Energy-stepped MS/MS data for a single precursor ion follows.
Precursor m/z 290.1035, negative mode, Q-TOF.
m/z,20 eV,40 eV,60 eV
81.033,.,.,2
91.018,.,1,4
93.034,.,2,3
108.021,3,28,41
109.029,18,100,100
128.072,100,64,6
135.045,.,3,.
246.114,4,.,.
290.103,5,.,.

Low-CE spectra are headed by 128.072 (C6H10NO2-); high-CE spectra are headed by 109.029 (C6H5O2-).
Q: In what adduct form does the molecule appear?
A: [M-H]-
Q: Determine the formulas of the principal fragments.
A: 128.072 C6H10NO2-; 109.029 C6H5O2-; 108.021 C6H4O2-
Q: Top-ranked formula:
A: C15H17NO5
Q: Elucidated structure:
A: O=C(O)C1CCCCN1C(=O)C1COc2ccccc2O1
